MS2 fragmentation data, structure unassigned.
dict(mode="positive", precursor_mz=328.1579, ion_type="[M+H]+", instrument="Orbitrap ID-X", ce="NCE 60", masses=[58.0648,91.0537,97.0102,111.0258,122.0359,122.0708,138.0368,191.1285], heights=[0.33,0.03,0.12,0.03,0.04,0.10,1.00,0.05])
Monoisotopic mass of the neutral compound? 327.1518
Give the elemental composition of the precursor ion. C17H22N5S+
Major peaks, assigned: 138.0368 C7H8NS+, 122.0708 C6H8N3+, 58.0648 C3H8N+
Annotate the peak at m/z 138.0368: C7H8NS+
How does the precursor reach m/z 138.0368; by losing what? C10H14N4
Based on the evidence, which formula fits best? C17H21N5S
From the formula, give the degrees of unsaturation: 10
Substructures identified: tertiary amine, aniline nitrogen, pyrrolidine, thiazole, pyrimidine
Annotated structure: c1cnc(N2CC3CN(Cc4nc5c(s4)CCC5)CC3C2)nc1
